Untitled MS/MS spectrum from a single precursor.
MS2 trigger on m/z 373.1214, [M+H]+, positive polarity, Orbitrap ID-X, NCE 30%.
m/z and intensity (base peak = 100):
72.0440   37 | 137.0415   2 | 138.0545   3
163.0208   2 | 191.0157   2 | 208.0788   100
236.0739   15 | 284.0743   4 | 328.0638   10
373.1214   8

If [M+H]+ is correct, the neutral compound is 373.1214 - 1.0073 = 372.1141 Da.
Accurate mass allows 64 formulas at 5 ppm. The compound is C19H20N2O4S (-0.7 ppm, 11 rings plus double bonds).
Identify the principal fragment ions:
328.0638 C17H14NO4S+, loss of dimethylamine or ethylamine (C2H7N)
284.0743 C16H14NO2S+, loss of C3H7NO2
236.0739 C12H14NO2S+, loss of C7H7NO2
208.0788 C11H14NOS+, loss of C8H7NO3
72.0440 C3H6NO+, loss of C16H15NO3S
The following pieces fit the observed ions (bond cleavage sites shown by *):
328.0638 *C(=O)c1cc2c(s1)CCC(C(=O)Nc1ccc3c(c1)OCO3)C2
236.0739 *C(=O)C1CCc2sc(C(=O)N(C)C)cc2C1
208.0788 *C1CCc2sc(C(=O)N(C)C)cc2C1
72.0440 *C(=O)N(C)C
The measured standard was N5-(2H-1,3-BENZODIOXOL-5-YL)-N2,N2-DIMETHYL-4,5,6,7-TETRAHYDRO-1-BENZOTHIOPHENE-2,5-DICARBOXAMIDE (C19H20N2O4S), SMILES CN(C)C(=O)c1cc2c(s1)CCC(C(=O)Nc1ccc3c(c1)OCO3)C2.
